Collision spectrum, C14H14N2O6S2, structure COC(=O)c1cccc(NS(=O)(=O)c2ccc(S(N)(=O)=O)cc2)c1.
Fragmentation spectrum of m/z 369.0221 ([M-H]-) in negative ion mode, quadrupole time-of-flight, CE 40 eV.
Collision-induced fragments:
77.966   27;
150.056   16;
167.074   42;
225.080   73;
226.087   100;
231.036   19;
241.075   20;
246.046   11;
288.033   14;
289.042   8;
305.062   33;
369.023   16
Collision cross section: 182.2
